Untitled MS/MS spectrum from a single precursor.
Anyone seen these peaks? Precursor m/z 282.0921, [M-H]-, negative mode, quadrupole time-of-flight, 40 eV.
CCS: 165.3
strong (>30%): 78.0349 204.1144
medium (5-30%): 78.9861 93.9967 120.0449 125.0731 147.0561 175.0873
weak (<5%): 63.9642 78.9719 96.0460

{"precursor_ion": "C12H16N3O3S-", "formula": "C12H17N3O3S", "rdbe": "6", "groups": "amide; sulfonamide; pyridine; piperidine", "smiles": "CS(=O)(=O)N1CCC(NC(=O)c2ccncc2)CC1"}
